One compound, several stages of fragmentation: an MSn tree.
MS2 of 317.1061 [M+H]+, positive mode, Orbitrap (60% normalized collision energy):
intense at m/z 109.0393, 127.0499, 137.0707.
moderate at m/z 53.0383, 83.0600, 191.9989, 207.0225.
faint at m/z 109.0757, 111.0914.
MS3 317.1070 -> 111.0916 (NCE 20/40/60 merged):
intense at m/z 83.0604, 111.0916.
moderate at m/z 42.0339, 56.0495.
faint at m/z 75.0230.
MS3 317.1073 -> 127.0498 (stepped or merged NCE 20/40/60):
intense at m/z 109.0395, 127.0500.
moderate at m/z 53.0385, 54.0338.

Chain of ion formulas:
C15H17N4O2S+ -(C9H6N2O2S)-> C6H11N2+
Q: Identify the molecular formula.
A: C15H16N4O2S
Q: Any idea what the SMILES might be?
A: CCn1nc(C)cc1C(=O)Nc1nc2ccc(OC)cc2s1
